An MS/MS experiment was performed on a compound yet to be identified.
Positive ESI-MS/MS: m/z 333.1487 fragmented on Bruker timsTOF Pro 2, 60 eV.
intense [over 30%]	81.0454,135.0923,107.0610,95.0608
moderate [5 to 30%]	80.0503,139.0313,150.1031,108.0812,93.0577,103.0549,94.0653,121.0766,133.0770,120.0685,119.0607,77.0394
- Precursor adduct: [M+H]+
- Which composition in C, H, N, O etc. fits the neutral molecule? C17H21ClN4O
- Functional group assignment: urea, benzene ring, piperidine, pyrazole, aryl chloride
- Structural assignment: c1(CNC(=O)N2CCC(c3ccn[nH]3)CC2)cc(Cl)ccc1C
- Which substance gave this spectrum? N-[(5-chloro-2-methylphenyl)methyl]-4-(1H-pyrazol-5-yl)piperidine-1-carboxamide
